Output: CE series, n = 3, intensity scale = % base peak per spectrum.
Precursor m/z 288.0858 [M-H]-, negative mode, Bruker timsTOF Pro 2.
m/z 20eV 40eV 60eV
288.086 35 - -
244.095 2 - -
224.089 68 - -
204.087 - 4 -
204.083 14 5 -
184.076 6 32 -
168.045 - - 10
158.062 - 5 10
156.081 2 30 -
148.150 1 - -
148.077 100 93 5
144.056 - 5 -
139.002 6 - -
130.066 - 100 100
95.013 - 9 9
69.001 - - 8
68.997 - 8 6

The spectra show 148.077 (C9H10NO-) as the strongest signal at low energy, with 130.066 (C9H8N-) taking its place at high energy.
1. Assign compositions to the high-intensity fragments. 224.089 C12H12F2NO-, 204.083 C12H11FNO-, 184.076 C12H10NO-, 156.081 C11H10N-, 148.077 C9H10NO-, 130.066 C9H8N-
2. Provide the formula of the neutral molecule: C13H14F3NO3
3. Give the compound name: 3-[(2,5-dimethylphenyl)formamido]-4,4,4-trifluorobutanoic acid
4. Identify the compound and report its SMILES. Cc1ccc(C)c(C(=O)NC(CC(=O)O)C(F)(F)F)c1
